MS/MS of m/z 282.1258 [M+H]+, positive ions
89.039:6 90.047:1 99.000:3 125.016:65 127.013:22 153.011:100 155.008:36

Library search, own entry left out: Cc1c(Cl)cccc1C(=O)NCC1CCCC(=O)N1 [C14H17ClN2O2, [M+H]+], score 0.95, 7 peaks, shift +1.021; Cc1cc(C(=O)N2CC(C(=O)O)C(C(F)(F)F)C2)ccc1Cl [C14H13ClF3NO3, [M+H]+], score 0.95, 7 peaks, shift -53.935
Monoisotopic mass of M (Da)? 281.1183
Formulas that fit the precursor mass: C15H20ClNO2 (+0.9 ppm), C11H21FNO4P (-2.5 ppm), C16H15N3O2 (+7.5 ppm), C8H14F3N7O (-9.5 ppm), C13H19ClF3N (+9.6 ppm); 22 CHNOPSFCl formulas within 10 ppm
Proposed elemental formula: C15H20ClNO2
Annotated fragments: 153.011 C8H6ClO+; 125.016 C7H6Cl+; 89.039 C7H5+
Structure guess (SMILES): Cc1cc(Cl)cc(C(=O)N2CCCC2C(C)(C)O)c1
Instrument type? Bruker timsTOF Pro 2
CE: 40 eV
CCS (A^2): 166.3
